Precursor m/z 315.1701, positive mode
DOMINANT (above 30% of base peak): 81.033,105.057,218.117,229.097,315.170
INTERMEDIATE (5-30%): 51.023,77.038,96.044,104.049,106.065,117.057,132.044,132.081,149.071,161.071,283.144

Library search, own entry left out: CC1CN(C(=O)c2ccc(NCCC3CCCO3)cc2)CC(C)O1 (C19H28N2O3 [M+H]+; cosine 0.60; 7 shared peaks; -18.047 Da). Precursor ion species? [M+H]+. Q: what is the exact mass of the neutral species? 314.1630. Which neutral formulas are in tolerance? C18H22N2O3 (-0.7 ppm), C12H23N6O2P (+2.6 ppm), C11H28ClN4O2P (-3.2 ppm), C13H22F4N2O2 (+3.4 ppm); 18 CHNOPSFCl formulas within 5 ppm. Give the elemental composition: C18H22N2O3. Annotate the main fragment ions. 229.097 C13H13N2O2+, 218.117 C13H16NO2+, 161.071 C9H9N2O+, 149.071 C8H9N2O+, 132.044 C8H6NO+, 105.057 C7H7N+, 81.033 C5H5O+, 51.023 C4H3+. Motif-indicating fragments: 77.038 = phenyl. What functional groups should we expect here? amide, methoxy, aniline nitrogen, benzene ring, piperidine, furan. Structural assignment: COC1CCN(c2ccc(C(=O)NCc3ccco3)cc2)CC1. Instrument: Orbitrap ID-X, MSn scans merged into one pseudo-MS2. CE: stepped or merged NCE 20/40/45/60.
